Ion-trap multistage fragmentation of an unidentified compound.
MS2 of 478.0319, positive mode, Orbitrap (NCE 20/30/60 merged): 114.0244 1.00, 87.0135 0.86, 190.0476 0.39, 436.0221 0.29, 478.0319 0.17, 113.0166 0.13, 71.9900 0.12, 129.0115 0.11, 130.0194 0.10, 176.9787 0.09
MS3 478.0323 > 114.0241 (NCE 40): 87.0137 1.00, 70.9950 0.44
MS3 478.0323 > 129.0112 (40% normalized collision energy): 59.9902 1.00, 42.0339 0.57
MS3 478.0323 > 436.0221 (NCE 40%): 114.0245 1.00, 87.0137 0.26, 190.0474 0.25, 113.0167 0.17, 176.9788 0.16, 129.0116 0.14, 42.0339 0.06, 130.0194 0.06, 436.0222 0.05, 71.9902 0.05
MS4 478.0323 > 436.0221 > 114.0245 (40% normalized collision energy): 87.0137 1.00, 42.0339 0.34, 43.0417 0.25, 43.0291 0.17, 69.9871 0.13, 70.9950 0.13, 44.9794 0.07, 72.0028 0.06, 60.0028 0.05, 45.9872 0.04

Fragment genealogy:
C15H14F6N3O4S2+ -(C2H2O)-> C13H12F6N3O3S2+ -(C9H6F6NO3S)-> C4H6N2S+
Question: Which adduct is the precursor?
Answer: [M+H]+
Question: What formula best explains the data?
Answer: C15H13F6N3O4S2
Question: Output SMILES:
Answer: CC(=O)Nc1nc(C)c(S(=O)(=O)Nc2ccc(C(O)(C(F)(F)F)C(F)(F)F)cc2)s1
